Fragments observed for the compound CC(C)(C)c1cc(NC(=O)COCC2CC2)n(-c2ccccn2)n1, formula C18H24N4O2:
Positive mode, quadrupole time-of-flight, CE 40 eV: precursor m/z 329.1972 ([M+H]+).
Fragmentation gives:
```text
144.056[12] (C8H6N3+)
150.103[18] (C8H12N3+)
161.083[51] (C8H9N4+)
173.083[29] (C9H9N4+)
215.130[24] (C12H15N4+)
217.145[100] (C12H17N4+)
229.145[44] (C13H17N4+)
271.192[17] (C16H23N4+)
```
